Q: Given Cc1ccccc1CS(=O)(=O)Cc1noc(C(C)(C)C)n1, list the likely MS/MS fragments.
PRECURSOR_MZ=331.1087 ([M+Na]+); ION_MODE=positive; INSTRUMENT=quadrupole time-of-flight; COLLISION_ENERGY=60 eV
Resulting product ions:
+++ [above 30% of base peak]: 105.070 [C8H9+], 77.039 [C6H5+]
++ [5-30%]: 103.054 [C8H7+], 79.054 [C6H7+]
+ [below 5%]: 163.017 [C4H7N2O3S+], 97.063
